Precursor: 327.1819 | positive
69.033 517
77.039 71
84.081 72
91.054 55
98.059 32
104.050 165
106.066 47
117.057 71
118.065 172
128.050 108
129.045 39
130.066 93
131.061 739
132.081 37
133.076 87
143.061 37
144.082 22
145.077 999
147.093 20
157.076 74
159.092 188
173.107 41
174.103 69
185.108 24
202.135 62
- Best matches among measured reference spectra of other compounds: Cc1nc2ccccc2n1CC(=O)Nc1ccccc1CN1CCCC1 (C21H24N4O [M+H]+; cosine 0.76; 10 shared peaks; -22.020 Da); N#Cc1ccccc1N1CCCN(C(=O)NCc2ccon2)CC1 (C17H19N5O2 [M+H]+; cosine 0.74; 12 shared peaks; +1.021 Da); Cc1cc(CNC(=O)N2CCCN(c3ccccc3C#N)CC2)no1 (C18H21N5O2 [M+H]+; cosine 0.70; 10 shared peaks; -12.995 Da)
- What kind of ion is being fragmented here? [M+H]+
- Formula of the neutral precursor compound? C18H22N4O2
- Fragmentation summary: 145.077 C9H9N2+, 131.061 C8H7N2+, 69.033 C4H5O+
- Which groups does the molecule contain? amide, aniline nitrogen, nitrile, benzene ring
- Can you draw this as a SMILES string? C1CCN(C(=O)CNC(=O)C2CC2)CCN1c1ccccc1C#N
- Identified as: N-{2-[4-(2-cyanophenyl)-1,4-diazepan-1-yl]-2-oxoethyl}cyclopropanecarboxamide
- Which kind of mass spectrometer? Bruker timsTOF Pro 2
- CE: 60 eV
- CCS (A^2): 172.9
